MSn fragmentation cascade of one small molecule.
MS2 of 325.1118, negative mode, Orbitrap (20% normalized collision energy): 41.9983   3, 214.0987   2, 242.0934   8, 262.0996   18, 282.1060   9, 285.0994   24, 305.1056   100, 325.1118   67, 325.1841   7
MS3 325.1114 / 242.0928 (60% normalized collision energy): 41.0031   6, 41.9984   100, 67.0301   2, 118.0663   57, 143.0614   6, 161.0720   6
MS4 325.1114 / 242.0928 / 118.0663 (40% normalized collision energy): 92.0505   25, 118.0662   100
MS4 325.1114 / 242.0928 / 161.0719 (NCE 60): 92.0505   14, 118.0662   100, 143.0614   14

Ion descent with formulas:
C14H15F2N4O3-, minus CH3F2NO gives C13H12N3O2-, minus C5H4N2O2 gives C8H8N-
C14H15F2N4O3-, minus CH3F2NO gives C13H12N3O2-, minus C4H3NO gives C9H9N2O-
Question: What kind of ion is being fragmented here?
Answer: [M-H]-
Question: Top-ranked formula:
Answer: C14H16F2N4O3
Question: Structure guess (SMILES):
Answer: NC(CC(F)F)C(=O)Nc1ccc(C2CC(=O)NC(=O)N2)cc1
